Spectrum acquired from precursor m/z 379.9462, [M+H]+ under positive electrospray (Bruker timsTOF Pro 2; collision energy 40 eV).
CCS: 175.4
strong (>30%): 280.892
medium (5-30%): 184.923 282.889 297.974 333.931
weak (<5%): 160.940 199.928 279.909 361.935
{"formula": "C9H7BrFN5O4S", "groups": "carboxylic acid; sulfonamide; benzene ring; aryl fluoride; aryl bromide", "smiles": "O=C(O)c1cc(Br)cc(S(=O)(=O)Nc2nnn(C)n2)c1F"}
